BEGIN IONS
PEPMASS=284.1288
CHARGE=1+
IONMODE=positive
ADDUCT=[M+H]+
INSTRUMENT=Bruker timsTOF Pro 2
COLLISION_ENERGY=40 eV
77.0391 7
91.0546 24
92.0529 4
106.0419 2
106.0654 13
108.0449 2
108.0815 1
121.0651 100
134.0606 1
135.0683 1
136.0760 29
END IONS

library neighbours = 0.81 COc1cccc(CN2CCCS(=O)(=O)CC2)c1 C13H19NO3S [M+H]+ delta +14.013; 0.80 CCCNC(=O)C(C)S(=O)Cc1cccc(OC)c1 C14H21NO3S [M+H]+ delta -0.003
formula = C17H17NO3
smiles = c1ccc2c(c1)N(C(=O)Cc1cccc(OC)c1)CCO2
name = 1-(3,4-dihydro-2H-1,4-benzoxazin-4-yl)-2-(3-methoxyphenyl)ethan-1-one
